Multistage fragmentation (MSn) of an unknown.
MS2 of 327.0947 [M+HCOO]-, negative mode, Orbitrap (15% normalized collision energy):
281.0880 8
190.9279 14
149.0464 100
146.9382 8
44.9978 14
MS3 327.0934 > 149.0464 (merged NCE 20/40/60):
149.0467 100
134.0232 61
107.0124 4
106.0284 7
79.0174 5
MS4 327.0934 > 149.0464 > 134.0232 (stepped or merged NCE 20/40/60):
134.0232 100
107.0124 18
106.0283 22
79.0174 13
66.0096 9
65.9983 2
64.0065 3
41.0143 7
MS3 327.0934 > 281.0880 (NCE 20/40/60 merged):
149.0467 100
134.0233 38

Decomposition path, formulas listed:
C12H15N4O7- -(C6H10O6)-> C6H5N4O- -(CH3)-> C5H2N4O-
C12H15N4O7- -(CH2O2)-> C11H13N4O5-
1. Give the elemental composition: C11H14N4O5
2. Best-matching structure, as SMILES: OC1C(O)C(CO)OC1n1cnc2c(=O)n(C)cnc21
3. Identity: 1-Methylinosine
